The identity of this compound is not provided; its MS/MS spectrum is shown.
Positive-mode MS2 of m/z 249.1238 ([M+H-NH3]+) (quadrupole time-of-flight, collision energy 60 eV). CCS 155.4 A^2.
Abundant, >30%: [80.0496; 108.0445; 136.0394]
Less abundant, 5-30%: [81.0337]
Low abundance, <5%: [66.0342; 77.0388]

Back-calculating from [M+H-NH3]+, 249.1238 + 16.0193 yields a neutral mass of 265.1431 Da.
Searched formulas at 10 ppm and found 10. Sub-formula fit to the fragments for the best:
C13H19N3O3 +1.6 ppm, 100%
C8H20ClN7O +4.9 ppm, 73%
C11H16FN7 -7.7 ppm, 72%
Note: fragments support C13H19N3O3 best. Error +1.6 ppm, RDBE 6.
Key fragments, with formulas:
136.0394 C7H6NO2+, loss of C6H11NO
108.0445 C6H6NO+, loss of C7H11NO2
81.0337 C5H5O+, loss of C8H12N2O2
80.0496 C5H6N+, loss of C8H11NO3
66.0342 C4H4N+, loss of C9H13NO3
Our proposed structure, CCCCN(CC(N)=O)C(=O)c1ccc(C)[nH]c1=O, matches the formula C13H19N3O3.
